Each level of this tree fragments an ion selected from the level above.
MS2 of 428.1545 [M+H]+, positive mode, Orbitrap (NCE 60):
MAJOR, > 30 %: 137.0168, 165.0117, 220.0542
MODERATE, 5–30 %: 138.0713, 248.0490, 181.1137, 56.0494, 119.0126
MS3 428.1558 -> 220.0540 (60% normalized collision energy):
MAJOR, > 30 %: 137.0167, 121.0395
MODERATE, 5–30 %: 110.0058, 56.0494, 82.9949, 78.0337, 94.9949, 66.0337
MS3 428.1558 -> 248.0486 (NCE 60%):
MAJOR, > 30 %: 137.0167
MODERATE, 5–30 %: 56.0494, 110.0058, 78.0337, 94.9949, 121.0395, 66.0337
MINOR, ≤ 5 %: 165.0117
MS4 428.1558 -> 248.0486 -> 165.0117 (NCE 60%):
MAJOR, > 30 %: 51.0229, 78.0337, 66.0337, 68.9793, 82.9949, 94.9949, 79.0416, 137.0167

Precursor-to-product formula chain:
C21H23FN5O2S+ -(C11H13FN2O)-> C10H10N3OS+
C21H23FN5O2S+ -(C10H13FN2)-> C11H10N3O2S+ -(C4H5NO)-> C7H5N2OS+
Question: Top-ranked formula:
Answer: C21H22FN5O2S
Question: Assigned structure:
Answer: n1c(CC)nc2sc(C(c3ccco3)N3CCN(c4ccccc4F)CC3)c(O)n12
